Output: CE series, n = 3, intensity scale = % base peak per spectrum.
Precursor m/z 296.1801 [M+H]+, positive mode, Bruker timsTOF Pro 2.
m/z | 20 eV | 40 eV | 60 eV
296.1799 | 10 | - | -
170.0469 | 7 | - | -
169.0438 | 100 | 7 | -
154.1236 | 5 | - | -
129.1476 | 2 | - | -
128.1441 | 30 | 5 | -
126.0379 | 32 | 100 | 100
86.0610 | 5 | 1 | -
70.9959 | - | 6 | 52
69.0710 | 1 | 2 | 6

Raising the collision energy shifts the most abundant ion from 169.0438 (C7H9N2OS+) to 126.0379 (C6H8NS+).
FRAGMENTS	169.0438 C7H9N2OS+; 128.1441 C8H18N+; 126.0379 C6H8NS+
FORMULA	C15H25N3OS
SMILES	CCc1nc(CNC(=O)N(CC2CCC2)C(C)C)cs1
